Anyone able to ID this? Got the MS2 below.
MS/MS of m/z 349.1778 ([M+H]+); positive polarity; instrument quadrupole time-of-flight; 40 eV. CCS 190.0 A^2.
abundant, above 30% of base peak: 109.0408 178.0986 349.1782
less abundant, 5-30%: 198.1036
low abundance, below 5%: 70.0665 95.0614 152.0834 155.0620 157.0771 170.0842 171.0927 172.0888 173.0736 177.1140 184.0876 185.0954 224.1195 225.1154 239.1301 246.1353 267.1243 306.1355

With [M+H]+ as the ion type, we get M = 349.1778 - 1.0073 = 348.1705.
How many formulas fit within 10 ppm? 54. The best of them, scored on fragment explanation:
C16H21FN6O2 -1.4 ppm, 99%
C19H20N6O +1.9 ppm, 100%
C17H25N4O2P -2.8 ppm, 99%
C18H24N2O5 +5.7 ppm, 100%
C19H20N6O or C18H24N2O5? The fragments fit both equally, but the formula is C19H20N6O (+1.9 ppm, RDBE 13).
Fragment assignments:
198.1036 C12H12N3+, loss of C7H9N3O
178.0986 C9H12N3O+, loss of C10H9N3
155.0620 C10H7N2+, loss of C9H14N4O
152.0834 C7H10N3O+, loss of C12H11N3
109.0408 C5H5N2O+, loss of C14H16N4
Proposed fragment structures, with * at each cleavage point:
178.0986 *CCN(CC*)C(=O)c1ccnn1C
155.0620 *c1ccnc(-c2ccccc2)n1
109.0408 *C(=O)c1ccnn1C
The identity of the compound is Cn1nccc1C(=O)N1CCN(c2ccnc(-c3ccccc3)n2)CC1, formula C19H20N6O.
